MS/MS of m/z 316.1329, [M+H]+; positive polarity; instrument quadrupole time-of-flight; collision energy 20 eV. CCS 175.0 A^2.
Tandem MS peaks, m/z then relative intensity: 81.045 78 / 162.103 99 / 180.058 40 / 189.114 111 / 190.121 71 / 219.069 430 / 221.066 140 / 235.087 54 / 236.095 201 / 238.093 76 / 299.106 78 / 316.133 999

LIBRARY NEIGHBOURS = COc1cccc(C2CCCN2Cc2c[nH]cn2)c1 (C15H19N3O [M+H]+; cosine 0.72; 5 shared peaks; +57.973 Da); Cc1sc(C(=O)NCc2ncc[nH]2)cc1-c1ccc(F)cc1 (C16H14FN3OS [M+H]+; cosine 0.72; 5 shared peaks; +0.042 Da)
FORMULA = C16H18ClN5
GROUPS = benzene ring, pyrazole, aryl chloride
SMILES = c1(C(C)C)c(NCc2cn[nH]c2)cnn1-c1ccccc1Cl
